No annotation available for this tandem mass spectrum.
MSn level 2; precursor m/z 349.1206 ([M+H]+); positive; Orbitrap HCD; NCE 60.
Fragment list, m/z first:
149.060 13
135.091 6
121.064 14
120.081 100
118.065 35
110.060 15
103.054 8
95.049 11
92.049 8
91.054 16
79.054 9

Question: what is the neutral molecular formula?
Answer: C17H20N2O4S
Question: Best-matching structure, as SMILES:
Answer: O=C(O)c1cc(C)c(C)c(S(=O)(=O)NCc2ncccc2CC)c1
Question: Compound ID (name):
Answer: 3-{[(3-ethylpyridin-2-yl)methyl]sulfamoyl}-4,5-dimethylbenzoic acid
